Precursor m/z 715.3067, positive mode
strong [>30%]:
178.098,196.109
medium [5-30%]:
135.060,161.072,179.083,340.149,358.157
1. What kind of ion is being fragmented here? [2M+H]+
2. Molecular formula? C19H20FN3O3
3. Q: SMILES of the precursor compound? O=C(O)c1cn[nH]c1C1CCCCN1C(=O)CC=Cc1cccc(F)c1
4. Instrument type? Bruker timsTOF Pro 2
5. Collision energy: 60 eV
6. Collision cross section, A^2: 252.0
